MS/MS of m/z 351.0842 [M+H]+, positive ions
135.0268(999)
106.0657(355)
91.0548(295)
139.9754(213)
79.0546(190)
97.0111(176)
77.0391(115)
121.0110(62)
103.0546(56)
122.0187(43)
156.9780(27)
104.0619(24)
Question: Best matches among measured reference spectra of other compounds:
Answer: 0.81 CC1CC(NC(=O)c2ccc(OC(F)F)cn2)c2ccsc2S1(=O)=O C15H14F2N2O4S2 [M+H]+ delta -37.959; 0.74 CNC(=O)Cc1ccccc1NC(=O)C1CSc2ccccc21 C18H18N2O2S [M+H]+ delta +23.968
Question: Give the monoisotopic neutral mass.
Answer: 350.0759
Question: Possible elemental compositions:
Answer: C15H23ClO3S2 (-2.3 ppm), C12H17F2N4O2PS (-2.5 ppm), C16H18N2O3S2 (+3.0 ppm), C11H11ClN10O2 (+4.1 ppm); 126 CHNOPSFCl formulas within 10 ppm
Question: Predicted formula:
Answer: C16H18N2O3S2
Question: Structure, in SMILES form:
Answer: CCc1cccc(C(=O)NC2CC(C)S(=O)(=O)c3sccc32)n1
Question: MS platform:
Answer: Bruker timsTOF Pro 2
Question: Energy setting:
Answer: 60 eV
Question: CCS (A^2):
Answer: 180.1
